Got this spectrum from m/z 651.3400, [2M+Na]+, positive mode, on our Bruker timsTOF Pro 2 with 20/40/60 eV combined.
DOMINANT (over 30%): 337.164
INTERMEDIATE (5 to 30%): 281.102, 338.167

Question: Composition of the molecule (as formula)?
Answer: C17H22N4O2
Question: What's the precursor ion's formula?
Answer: C34H44N8NaO4+
Question: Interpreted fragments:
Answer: 337.164 C17H22N4NaO2+; 281.102 C13H14N4NaO2+
Question: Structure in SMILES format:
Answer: COc1ccc2c(c1NC(=O)c1cn(C(C)(C)C)nn1)CCC2
